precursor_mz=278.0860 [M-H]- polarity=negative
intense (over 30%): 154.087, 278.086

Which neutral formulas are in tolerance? C14H17NO3S (+1.3 ppm), C9H17F4NO2S (+6.0 ppm), C13H20Cl2FN (-8.6 ppm); 24 CHNOPSFCl formulas within 10 ppm
Give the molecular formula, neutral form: C14H17NO3S
Write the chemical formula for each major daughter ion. 154.087 C8H12NO2-
Identify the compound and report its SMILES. C1CC2CC1C(NC(=O)Cc1ccsc1)C2C(=O)O
MS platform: Bruker timsTOF Pro 2
Energy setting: 20/40/60 eV combined
Collision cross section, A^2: 167.4
